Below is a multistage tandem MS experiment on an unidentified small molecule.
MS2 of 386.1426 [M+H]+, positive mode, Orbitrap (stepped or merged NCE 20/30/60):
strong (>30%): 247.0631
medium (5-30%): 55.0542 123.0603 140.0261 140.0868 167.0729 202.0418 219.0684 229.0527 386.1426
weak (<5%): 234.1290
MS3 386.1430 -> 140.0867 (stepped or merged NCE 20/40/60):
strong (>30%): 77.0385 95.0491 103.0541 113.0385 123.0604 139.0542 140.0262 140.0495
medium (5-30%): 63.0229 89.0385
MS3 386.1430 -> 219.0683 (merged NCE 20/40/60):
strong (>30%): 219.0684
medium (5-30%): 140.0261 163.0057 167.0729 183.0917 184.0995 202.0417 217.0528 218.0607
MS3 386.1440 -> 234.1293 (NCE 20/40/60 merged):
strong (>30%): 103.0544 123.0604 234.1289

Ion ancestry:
C21H22ClFN3O+ -(C13H11ClN2O)-> C8H11FN+
C21H22ClFN3O+ -(C9H10FNO)-> C12H12ClN2+
C21H22ClFN3O+ -(C7H5ClN2)-> C14H17FNO+
Determine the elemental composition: C21H21ClFN3O. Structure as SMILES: N#Cc1cc(Cl)ccc1N1CCC(C(=O)NCCc2ccccc2F)CC1.
